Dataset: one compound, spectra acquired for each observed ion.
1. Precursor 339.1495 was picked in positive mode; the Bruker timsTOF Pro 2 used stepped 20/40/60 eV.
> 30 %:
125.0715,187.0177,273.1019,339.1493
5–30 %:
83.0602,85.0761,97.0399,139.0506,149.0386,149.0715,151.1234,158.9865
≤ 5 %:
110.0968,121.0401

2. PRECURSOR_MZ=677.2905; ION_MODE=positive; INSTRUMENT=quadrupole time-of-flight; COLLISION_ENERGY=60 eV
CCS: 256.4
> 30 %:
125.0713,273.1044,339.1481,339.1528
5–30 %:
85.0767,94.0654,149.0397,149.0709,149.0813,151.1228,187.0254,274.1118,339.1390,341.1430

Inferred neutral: 338.1422 from 339.1495 as [M+H]+, 338.1416 from 677.2905 as [2M+H]+
FORMULA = C15H22N4O3S
FRAGMENTS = from the [2M+H]+ precursor, 339.1481 C15H23N4O3S+; 151.1228 C9H15N2+; 125.0713 C6H9N2O+; 94.0654 C6H8N+; 85.0767 C4H9N2+
SMILES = O=S(=O)(c1cnn2c1OCCC2)N1CCN(C23CC(C2)C3)CC1
NAME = 1-{bicyclo[1.1.1]pentan-1-yl}-4-{5H,6H,7H-pyrazolo[3,2-b][1,3]oxazine-3-sulfonyl}piperazine
